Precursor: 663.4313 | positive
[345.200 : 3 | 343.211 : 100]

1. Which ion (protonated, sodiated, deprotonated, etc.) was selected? [2M+Na]+
2. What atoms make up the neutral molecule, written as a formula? C17H28N4O2
3. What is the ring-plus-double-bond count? 6
4. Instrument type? Bruker timsTOF Pro 2
5. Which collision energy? 20 eV
